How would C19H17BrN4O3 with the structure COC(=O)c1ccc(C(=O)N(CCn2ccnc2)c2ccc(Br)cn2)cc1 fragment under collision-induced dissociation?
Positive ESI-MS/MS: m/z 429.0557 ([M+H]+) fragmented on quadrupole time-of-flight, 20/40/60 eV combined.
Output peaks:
163.0402: 100 = C9H7O3+
361.0184: 98 = C16H14BrN2O3+
135.0446: 28 = C8H7O2+
103.0184: 15 = C7H3O+
429.0554: 7 = C19H18BrN4O3+
120.0210: 5
77.0392: 3 = C6H5+
75.0236: 3 = C6H3+
119.0135: 2 = C7H3O2+
CCS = 196.6
